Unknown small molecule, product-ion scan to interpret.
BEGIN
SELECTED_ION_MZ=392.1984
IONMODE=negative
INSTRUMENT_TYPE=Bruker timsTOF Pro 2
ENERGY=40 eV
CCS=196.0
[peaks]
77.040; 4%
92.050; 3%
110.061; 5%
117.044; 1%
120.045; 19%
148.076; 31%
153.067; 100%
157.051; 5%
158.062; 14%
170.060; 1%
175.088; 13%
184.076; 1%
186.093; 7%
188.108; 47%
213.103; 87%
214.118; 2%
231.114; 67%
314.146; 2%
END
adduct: [M-H]-
formula: C23H27N3O3
smiles: CCNC(=O)c1ccc(CNC(=O)C2CCCCN2C(=O)c2ccccc2)cc1
